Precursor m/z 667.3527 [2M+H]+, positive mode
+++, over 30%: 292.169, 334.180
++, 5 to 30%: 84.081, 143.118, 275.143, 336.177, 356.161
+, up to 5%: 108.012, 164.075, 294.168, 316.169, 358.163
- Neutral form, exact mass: 333.1722
- Predicted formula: C14H27N3O4S
- Which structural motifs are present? amide; sulfonamide; piperidine
- Annotation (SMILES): CC(=O)NC1CCCN(C(=O)C(CC(C)C)NS(C)(=O)=O)C1
- Instrument: Bruker timsTOF Pro 2
- Energy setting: stepped 20/40/60 eV
- Collision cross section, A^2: 246.2
